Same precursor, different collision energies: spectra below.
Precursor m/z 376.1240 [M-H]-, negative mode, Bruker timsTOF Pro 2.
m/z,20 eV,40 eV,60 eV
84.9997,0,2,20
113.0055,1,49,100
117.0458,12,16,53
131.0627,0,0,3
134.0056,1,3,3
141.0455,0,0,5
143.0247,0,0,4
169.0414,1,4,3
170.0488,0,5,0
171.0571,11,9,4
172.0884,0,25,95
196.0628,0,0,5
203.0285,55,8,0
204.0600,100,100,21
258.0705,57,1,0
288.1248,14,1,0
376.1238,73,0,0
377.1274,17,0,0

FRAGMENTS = 258.0705 C13H12N3OS-, 204.0600 C10H10N3S-, 203.0285 C10H7N2OS-, 172.0884 C10H10N3-, 171.0571 C10H7N2O-, 117.0458 C7H5N2-, 84.9997 C3H3NS-
FORMULA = C20H19N5OS
SMILES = Cc1nnc(SC(C)C(=O)Nc2cccc(C#N)c2)n1Cc1ccccc1
